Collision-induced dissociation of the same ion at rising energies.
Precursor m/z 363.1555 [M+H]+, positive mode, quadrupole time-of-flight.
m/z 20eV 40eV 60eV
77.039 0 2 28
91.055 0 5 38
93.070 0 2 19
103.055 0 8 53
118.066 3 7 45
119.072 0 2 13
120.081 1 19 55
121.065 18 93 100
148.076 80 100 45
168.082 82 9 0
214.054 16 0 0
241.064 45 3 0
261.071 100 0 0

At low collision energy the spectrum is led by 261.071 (C10H14FN2O3S+); at high energy, 121.065 (C8H9O+) takes over.
1. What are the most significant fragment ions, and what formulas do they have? 261.071 C10H14FN2O3S+; 241.064 C10H13N2O3S+; 214.054 C9H12NO3S+; 168.082 C9H11FNO+; 148.076 C9H10NO+; 121.065 C8H9O+; 120.081 C8H10N+; 118.066 C8H8N+
2. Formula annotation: C16H24F2N2O3S
3. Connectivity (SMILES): CN(C1CCCCC1)S(=O)(=O)NCCc1ccccc1OC(F)F
